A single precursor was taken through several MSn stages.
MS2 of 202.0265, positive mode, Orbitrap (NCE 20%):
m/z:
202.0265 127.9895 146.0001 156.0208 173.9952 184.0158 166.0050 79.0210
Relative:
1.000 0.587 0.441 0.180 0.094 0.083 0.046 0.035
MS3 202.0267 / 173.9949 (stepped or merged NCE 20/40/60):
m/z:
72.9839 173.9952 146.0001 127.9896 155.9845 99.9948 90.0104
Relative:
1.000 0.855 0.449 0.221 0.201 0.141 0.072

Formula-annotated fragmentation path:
C8H9ClNO3+, minus C2H4 gives C6H5ClNO3+
Selected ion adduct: [M+H]+
Which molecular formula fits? C8H8ClNO3
Structure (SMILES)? C(C)Oc1ccc(Cl)c(C(=O)O)n1
